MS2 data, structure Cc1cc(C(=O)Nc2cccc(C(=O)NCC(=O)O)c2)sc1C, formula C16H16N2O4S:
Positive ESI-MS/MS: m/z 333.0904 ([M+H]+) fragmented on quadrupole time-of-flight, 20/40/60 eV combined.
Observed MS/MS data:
mz,intensity,formula
132.0448,5,C8H6NO+
139.0216,75,C7H7OS+
148.0221,3,
160.0220,3,
172.0765,2,
178.0324,9,
196.0760,3,
197.0838,5,
258.0595,100,C14H12NO2S+
